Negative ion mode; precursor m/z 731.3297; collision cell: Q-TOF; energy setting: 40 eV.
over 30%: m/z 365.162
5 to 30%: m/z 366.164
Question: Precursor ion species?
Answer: [2M-H]-
Question: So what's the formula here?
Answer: C20H22N4O3
Question: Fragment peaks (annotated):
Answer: 365.162 C20H21N4O3-
